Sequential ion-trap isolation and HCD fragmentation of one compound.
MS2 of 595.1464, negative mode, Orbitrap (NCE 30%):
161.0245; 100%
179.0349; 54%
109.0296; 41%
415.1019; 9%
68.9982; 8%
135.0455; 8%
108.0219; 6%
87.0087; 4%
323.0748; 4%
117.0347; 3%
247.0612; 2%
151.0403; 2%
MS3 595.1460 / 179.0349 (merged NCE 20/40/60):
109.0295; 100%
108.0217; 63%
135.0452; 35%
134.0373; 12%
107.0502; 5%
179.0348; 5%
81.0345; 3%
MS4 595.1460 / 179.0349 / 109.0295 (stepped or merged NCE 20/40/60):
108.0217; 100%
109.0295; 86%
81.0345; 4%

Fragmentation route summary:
C30H27O13-, minus C21H20O9 gives C9H7O4-, minus C3H2O2 gives C6H5O2-
Q: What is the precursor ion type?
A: [M-H]-
Q: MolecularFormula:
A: C30H28O13
Q: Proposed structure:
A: O=C1C=CC(O)(C=CC(=O)OCC2OC(Oc3ccc(O)cc3)C(O)C(OC(=O)C=CC3(O)C=CC(=O)C=C3)C2O)C=C1
